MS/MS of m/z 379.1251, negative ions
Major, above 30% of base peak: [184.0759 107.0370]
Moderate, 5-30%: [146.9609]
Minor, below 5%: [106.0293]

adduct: [M+Cl]-
candidate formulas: C19H24N2O2S (-0.4 ppm), C13H27Cl2FN4O (+3.2 ppm), C13H30Cl2N4S (-3.3 ppm); 29 CHNOPSFCl formulas within 5 ppm
formula: C19H24N2O2S
fragments: 184.0759 C12H10NO-; 106.0293 C6H4NO-
smiles: CC(C)OCCCNC(=S)Nc1ccc(Oc2ccccc2)cc1
instrument: Orbitrap ID-X
collision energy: NCE 60
